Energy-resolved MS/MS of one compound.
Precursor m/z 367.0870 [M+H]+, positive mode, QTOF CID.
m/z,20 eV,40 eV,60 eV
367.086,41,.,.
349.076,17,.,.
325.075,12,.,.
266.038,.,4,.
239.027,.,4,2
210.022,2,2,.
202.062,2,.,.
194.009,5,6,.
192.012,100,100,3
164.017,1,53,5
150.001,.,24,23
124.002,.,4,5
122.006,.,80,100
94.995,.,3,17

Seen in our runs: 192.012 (C9H6NO2S+) tops the low-energy scan, 122.006 (C6H4NS+) tops the high-energy scan.
Formula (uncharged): C18H14N4O3S
Which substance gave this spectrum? 5-methyl-N-[2-(5-methyl-1,3,4-oxadiazol-2-yl)phenyl]-2-(thiophen-2-yl)-1,3-oxazole-4-carboxamide
What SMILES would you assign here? Cc1nnc(-c2ccccc2NC(=O)c2nc(-c3cccs3)oc2C)o1
